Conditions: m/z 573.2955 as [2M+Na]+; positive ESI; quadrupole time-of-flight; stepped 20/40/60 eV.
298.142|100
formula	C16H21NO3
fragments	298.142 C16H21NNaO3+
